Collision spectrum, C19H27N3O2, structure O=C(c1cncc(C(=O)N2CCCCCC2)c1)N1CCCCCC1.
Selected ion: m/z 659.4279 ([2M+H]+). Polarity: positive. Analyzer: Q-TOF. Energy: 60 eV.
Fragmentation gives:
98.0961 9
233.1300 20
234.1286 4
330.2180 100
Ion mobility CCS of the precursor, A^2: 255.7
